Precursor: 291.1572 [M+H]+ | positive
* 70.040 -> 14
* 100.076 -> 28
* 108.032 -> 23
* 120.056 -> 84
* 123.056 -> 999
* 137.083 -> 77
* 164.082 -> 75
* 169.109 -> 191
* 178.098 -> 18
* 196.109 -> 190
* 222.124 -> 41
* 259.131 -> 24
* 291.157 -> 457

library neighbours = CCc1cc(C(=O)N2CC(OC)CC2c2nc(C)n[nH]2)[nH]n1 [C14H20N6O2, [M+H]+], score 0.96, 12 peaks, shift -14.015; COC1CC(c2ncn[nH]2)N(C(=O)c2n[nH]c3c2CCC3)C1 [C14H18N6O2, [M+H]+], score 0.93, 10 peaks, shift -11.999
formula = C13H18N6O2
groups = amide, methoxy, pyrrolidine, pyrazole
name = 5-[(2S,4R)-1-(3-ethyl-1H-pyrazole-5-carbonyl)-4-methoxypyrrolidin-2-yl]-1H-1,2,4-triazole
smiles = CCc1cc(C(=O)N2CC(OC)CC2c2ncn[nH]2)[nH]n1
instrument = Bruker timsTOF Pro 2
collision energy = stepped 20/40/60 eV
ccs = 166.0
